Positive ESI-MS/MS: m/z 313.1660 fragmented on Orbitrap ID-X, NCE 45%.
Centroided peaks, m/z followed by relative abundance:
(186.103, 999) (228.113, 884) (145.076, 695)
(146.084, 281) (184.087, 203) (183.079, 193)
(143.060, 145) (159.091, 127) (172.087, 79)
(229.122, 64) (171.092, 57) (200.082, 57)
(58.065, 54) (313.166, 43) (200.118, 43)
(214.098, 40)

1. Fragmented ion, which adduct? [M+H]+
2. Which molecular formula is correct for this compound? C17H20N4O2
3. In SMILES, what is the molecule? C1C(C(=O)NC2CC2)OCCN1c1nc2ccccc2nc1C
